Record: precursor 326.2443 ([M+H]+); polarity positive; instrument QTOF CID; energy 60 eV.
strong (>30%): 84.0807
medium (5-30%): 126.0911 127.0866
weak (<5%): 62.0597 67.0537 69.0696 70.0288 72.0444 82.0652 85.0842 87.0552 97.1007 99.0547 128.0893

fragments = 127.0866 C6H11N2O+; 126.0911 C7H12NO+; 84.0807 C5H10N+
formula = C17H31N3O3
smiles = CC(=O)N1CCC(NC(=O)NCCOC2CCCCC2C)CC1
